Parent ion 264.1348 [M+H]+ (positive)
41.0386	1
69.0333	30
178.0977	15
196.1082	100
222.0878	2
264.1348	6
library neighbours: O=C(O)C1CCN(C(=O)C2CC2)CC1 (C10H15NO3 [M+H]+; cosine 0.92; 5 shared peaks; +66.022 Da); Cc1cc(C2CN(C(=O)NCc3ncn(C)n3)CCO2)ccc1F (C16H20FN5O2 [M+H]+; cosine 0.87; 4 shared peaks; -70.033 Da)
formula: C13H17N3O3
groups: carboxylic acid; amide; piperidine; pyrazole
smiles: O=C(O)c1cc(C2CCN(C(=O)C3CC3)CC2)[nH]n1
instrument: Orbitrap ID-X
collision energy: 30% (normalized)
